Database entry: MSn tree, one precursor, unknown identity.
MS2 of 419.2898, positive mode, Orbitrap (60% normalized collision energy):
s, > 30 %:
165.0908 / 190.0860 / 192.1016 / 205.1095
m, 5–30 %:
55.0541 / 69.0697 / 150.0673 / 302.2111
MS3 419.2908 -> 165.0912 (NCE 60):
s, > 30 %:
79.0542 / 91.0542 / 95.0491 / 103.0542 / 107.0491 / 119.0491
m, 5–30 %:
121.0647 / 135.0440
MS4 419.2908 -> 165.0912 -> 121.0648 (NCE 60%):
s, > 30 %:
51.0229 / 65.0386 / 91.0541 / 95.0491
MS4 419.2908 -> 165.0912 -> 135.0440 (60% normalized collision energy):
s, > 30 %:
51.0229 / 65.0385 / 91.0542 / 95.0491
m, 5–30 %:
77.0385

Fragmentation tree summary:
C24H39N2O4+ -(C14H26N2O2)-> C10H13O2+ -(C2H4O)-> C8H9O+
C24H39N2O4+ -(C14H26N2O2)-> C10H13O2+ -(C2H6)-> C8H7O2+
- Ion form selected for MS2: [M+H]+
- What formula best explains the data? C24H38N2O4
- Class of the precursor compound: Carboxylic acids and derivatives
- Can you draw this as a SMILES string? COc1cc2c(cc1OC)C1CC(OC(=O)C(N)C(C)C)C(CC(C)C)CN1CC2
- Identify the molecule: Valbenazine
